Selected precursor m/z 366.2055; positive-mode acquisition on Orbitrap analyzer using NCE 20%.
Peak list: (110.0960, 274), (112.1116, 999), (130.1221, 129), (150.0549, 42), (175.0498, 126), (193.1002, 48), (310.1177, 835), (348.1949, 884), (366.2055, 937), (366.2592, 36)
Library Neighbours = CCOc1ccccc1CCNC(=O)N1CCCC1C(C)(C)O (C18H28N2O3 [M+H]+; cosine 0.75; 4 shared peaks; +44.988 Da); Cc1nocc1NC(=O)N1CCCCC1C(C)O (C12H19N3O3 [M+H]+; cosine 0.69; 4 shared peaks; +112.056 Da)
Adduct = [M+H]+
Candidate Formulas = C13H25F2N7O3 (-1.3 ppm), C16H24FN7O2 (+1.8 ppm), C23H27NO3 (-2.4 ppm), C21H26F3NO (+4.3 ppm); 23 CHNOPSFCl formulas within 5 ppm
Formula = C23H27NO3
Precursor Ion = C23H28NO3+
Fragments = 348.1949 C23H26NO2+; 112.1116 C7H14N+; 110.0960 C7H12N+
Smiles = CN1CCCCC1COC(=O)C1(O)c2ccccc2CCc2ccccc21
